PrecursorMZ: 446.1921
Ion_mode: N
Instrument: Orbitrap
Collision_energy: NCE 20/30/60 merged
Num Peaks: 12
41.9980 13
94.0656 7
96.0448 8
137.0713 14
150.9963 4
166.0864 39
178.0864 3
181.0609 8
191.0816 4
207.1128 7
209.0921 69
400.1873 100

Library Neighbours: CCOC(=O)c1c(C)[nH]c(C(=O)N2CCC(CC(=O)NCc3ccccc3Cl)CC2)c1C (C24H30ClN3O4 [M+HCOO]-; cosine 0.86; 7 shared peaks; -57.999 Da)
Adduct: [M+HCOO]-
Candidate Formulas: C11H25F2N9O5 (-1.9 ppm), C21H27N3O5 (-2.9 ppm), C17H31N5O2S2 (+4.9 ppm); 43 CHNOPSFCl formulas within 5 ppm
Formula: C21H27N3O5
Fragments: 400.1873 C21H26N3O5-; 209.0921 C10H13N2O3-; 166.0864 C9H12NO2-
Neutral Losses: CH2O2 (formic acid from the adduct) to 400.1873
Groups: ester; amide; piperidine; furan
Name: ETHYL 5-(3-{[(FURAN-2-YL)METHYL]CARBAMOYL}PIPERIDINE-1-CARBONYL)-2,4-DIMETHYL-1H-PYRROLE-3-CARBOXYLATE
Smiles: CCOC(=O)c1c(C)[nH]c(C(=O)N2CCCC(C(=O)NCc3ccco3)C2)c1C
